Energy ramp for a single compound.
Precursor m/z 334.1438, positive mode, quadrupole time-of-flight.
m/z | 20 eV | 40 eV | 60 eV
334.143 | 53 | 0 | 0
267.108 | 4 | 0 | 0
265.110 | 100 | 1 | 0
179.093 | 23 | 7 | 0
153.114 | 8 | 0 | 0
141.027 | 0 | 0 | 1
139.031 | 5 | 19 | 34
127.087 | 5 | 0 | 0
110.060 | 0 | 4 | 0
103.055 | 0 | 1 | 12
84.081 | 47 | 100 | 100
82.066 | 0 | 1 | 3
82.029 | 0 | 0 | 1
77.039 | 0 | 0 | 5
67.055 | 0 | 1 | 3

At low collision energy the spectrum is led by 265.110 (C14H18ClN2O+); at high energy, 84.081 (C5H10N+) takes over.
Q: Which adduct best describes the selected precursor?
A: [M+H]+
Q: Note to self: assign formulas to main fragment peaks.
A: 265.110 C14H18ClN2O+; 179.093 C8H11N4O+; 139.031 C8H8Cl+; 103.055 C8H7+; 84.081 C5H10N+
Q: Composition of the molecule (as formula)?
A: C16H20ClN5O
Q: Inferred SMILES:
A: Cc1ccc(Cl)cc1CNC(=O)N1CCCC(n2cncn2)C1
